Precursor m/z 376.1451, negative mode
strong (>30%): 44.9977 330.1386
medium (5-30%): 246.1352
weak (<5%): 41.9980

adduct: [M+HCOO]-
neutral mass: 331.1467
formula: C16H21N5OS
precursor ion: C17H22N5O3S-
smiles: Cc1nc(NCCNC(=O)c2cccs2)cc(N2CCCC2)n1
instrument: Orbitrap ID-X
collision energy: 20% (normalized)
